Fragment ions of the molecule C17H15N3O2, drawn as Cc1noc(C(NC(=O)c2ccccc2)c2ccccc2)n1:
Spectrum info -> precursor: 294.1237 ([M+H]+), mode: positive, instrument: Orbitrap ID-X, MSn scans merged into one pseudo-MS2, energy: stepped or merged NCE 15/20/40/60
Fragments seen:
ABUNDANT, over 30% at m/z 51.0229 77.0385 [C6H5+] 95.0490 105.0334 [C7H5O+] 117.0572 [C8H7N+] 132.0444 [C8H6NO+] 145.0760 [C9H9N2+] 173.0711 [C10H9N2O+].
LESS ABUNDANT, 5 to 30% at m/z 89.0385 [C7H5+] 90.0464 [C7H6+] 91.0542 [C7H7+] 96.0443 102.0464 104.0494 [C7H6N+] 116.0494 [C8H6N+] 118.0651 [C8H8N+] 210.0915 [C14H12NO+].
LOW ABUNDANCE, up to 5% at m/z 53.0385 78.0338 294.1232 [C17H16N3O2+].
